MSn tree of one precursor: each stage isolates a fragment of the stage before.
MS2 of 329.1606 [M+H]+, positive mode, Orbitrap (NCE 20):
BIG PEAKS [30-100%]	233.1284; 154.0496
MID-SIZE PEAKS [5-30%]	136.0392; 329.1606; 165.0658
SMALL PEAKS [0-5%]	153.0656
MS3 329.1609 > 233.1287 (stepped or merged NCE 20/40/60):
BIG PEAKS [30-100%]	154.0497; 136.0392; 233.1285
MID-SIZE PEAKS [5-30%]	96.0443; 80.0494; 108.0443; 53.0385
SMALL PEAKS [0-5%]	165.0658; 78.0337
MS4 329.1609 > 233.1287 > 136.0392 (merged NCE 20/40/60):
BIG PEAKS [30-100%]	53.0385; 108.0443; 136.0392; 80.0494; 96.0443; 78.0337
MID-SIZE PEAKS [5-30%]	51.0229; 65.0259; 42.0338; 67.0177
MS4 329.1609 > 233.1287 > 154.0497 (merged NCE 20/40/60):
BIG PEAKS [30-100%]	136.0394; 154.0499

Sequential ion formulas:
C17H21N4O3+ -(C4H4N2O)-> C13H17N2O2+ -(C6H11N)-> C7H6NO2+
{"formula": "C17H20N4O3", "smiles": "Cn1cccc(C(=O)N2CCC(COc3ncccn3)CC2)c1=O"}
